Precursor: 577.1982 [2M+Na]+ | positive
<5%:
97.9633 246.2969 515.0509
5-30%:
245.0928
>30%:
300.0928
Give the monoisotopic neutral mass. 277.1038. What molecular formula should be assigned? C11H14F3N3O2. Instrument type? Bruker timsTOF Pro 2. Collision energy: 60 eV. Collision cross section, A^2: 228.9.
